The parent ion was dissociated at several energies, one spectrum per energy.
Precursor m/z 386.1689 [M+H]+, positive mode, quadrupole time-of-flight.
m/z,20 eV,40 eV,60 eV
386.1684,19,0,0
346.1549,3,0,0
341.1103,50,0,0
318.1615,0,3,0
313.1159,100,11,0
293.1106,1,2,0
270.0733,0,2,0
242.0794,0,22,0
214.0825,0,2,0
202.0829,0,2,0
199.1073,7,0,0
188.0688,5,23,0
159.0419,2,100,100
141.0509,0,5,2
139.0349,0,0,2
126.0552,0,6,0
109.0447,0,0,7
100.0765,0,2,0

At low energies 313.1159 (C15H16F3N2O2+) dominates the spectrum; 159.0419 (C8H6F3+) does so at high energies.
List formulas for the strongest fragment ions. 341.1103 C16H16F3N2O3+; 313.1159 C15H16F3N2O2+; 242.0794 C12H11F3NO+; 188.0688 C9H9F3N+; 159.0419 C8H6F3+. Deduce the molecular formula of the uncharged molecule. C18H22F3N3O3. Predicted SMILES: CC(NC(=O)C1CC(=O)N(Cc2cccc(C(F)(F)F)c2)C1)C(=O)N(C)C.
